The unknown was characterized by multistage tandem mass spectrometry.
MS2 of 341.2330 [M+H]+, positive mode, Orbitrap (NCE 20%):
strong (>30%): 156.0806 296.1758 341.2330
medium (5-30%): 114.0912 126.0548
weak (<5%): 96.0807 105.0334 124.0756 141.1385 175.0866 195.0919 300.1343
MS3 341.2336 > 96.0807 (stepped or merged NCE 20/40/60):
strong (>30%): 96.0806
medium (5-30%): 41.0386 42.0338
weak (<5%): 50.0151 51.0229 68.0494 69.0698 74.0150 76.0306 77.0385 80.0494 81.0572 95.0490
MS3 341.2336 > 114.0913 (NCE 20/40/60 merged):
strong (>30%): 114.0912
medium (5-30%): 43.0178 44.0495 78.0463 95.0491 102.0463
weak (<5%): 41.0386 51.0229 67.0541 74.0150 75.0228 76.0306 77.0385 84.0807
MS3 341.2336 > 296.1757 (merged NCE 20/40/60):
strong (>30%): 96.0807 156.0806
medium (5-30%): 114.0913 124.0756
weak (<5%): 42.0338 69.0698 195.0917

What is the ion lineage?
C20H29N4O+ -(C14H19N3O)-> C6H10N+
C20H29N4O+ -(C14H17N3)-> C6H12NO+
C20H29N4O+ -(C2H7N)-> C18H22N3O+
Which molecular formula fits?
C20H28N4O
Structural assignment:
CN(C)C1CCCN(CC(=O)NCCc2cccc3cccnc23)C1
